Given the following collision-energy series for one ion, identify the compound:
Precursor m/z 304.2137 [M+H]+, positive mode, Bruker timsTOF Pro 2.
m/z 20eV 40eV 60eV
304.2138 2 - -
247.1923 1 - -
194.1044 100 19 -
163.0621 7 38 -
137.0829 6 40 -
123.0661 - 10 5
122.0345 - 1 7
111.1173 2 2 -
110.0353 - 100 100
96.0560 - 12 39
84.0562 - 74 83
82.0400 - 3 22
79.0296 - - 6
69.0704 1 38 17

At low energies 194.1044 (C8H12N5O+) dominates the spectrum; 110.0353 (C4H4N3O+) does so at high energies.
Q: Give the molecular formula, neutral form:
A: C16H25N5O
Q: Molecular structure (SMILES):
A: CN(C(=O)Nc1ccn(CCC#N)n1)C1CCCCCCC1
